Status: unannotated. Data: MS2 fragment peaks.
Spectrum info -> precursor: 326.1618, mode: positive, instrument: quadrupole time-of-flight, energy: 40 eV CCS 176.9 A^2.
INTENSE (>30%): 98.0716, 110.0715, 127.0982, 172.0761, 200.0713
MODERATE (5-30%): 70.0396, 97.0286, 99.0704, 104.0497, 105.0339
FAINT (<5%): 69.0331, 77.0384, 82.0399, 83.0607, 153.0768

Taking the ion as [M+H]+, the neutral mass is 326.1618 - 1.0073 = 325.1545 Da.
Of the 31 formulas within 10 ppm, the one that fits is C17H19N5O2 (+2.0 ppm, RDBE 11).
Product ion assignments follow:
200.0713 C12H10NO2+, loss of C5H10N4
172.0761 C11H10NO+, loss of C6H10N4O
127.0982 C5H11N4+, loss of C12H9NO2
110.0715 C5H8N3+, loss of C12H12N2O2
98.0716 C4H8N3+, loss of C13H12N2O2
82.0399 C3H4N3+, loss of C14H16N2O2
70.0396 C2H4N3+, loss of C15H16N2O2
Candidate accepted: CCn1cnnc1CNC(=O)Cc1nc(-c2ccccc2)oc1C, C17H19N5O2.
